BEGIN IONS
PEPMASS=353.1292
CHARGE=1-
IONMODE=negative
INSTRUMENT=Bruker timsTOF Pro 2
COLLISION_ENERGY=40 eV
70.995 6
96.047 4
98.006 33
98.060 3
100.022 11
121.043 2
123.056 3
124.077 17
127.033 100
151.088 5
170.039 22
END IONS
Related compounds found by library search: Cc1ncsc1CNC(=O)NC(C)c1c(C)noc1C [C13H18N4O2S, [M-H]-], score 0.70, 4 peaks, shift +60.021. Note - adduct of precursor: [M+HCOO]-. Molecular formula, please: C14H20N4O2S. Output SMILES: CCc1noc(CC)c1CNC(=O)NCc1scnc1C.
